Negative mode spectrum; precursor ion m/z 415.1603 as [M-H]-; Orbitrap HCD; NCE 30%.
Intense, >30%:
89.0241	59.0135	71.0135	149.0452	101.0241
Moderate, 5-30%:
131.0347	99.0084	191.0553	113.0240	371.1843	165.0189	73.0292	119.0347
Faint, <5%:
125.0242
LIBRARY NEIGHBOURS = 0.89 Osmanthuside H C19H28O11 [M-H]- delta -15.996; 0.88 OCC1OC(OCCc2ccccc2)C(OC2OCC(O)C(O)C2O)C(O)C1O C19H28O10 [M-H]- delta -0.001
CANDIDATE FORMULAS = C17H30F2O7S (-1.1 ppm), C19H28O10 (-1.6 ppm), C15H31Cl2FN6S (-3.9 ppm), C23H28O5S (+4.4 ppm); 77 CHNOPSFCl formulas within 5 ppm
FORMULA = C19H28O10
PRECURSOR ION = C19H27O10-
CLASS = Organooxygen compounds / Carbohydrates and carbohydrate conjugates
NP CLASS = Shikimates and Phenylpropanoids / Phenylethanoids (C6-C2) / Phenylethanoids
NAME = Icariside D1
SMILES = OCC1(O)COC(OCC2OC(OCCc3ccccc3)C(O)C(O)C2O)C1O
REPORTED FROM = Atractylodes lancea, Atractylodes japonica, Helichrysum arenarium
